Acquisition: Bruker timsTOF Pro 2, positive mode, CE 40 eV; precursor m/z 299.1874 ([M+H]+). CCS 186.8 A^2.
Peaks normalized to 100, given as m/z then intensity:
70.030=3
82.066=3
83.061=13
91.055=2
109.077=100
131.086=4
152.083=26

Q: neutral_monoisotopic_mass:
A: 298.1794
Q: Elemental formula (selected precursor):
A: C17H23N4O+
Q: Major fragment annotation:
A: 152.083 C7H10N3O+, 131.086 C10H11+, 109.077 C6H9N2+, 83.061 C4H7N2+, 82.066 C5H8N+
Q: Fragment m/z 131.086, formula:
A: C10H11+
Q: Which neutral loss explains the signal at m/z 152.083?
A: C10H13N
Q: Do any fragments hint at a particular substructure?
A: 91.055 = benzyl/tropylium
Q: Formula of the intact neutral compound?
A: C17H22N4O
Q: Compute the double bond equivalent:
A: 9
Q: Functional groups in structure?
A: urea, benzene ring, pyrazole
Q: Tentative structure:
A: CC(NC(=O)NC1CC(c2ccccc2)C1)c1cnn(C)c1
Q: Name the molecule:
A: 1-[1-(1-methyl-1H-pyrazol-4-yl)ethyl]-3-[(1r,3r)-3-phenylcyclobutyl]urea
